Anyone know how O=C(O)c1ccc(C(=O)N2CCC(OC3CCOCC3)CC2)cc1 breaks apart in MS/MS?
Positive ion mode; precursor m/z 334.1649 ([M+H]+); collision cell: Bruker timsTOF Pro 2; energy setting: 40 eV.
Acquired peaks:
121.0287,0.09 149.0243,1.00 178.0503,0.02 232.0979,0.06
